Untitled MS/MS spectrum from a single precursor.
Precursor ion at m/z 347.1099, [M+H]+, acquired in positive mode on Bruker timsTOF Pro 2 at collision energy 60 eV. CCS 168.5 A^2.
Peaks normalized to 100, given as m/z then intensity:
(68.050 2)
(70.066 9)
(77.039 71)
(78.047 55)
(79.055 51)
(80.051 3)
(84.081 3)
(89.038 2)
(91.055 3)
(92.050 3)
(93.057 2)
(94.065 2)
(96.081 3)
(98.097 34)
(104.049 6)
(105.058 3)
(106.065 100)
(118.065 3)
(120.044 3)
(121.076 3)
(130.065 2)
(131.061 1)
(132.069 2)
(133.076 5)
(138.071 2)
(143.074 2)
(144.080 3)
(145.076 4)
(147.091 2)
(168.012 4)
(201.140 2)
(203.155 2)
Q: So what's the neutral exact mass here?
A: 346.1021
Q: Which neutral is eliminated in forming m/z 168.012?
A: C7H17NO2S
Q: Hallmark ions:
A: 77.039 = phenyl
Q: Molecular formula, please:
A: C14H22N2O4S2
Q: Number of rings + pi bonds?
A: 5
Q: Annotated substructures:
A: aniline nitrogen; sulfonamide; benzene ring
Q: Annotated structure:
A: CS(=O)(=O)Cc1cccc(NS(=O)(=O)N2CCCCCC2)c1
